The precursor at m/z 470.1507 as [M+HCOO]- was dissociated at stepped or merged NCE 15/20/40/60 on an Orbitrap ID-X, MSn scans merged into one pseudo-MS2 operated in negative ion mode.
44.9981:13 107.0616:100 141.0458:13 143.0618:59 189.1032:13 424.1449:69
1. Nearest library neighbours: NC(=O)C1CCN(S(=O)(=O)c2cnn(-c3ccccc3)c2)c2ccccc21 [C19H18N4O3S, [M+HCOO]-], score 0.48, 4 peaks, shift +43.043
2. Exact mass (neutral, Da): 425.1522
3. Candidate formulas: C22H29Cl2NO3 (+0.1 ppm), C15H22F3N5O6 (+0.7 ppm), C21H23N5O3S (+0.8 ppm), C24H19F4N3 (+2.3 ppm); 87 CHNOPSFCl formulas within 5 ppm
4. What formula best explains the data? C21H23N5O3S
5. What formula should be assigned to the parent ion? C22H24N5O5S-
6. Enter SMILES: C1C(C(=O)Nc2ccc(C)cn2)CCCN1S(=O)(=O)c1cnn(-c2ccccc2)c1
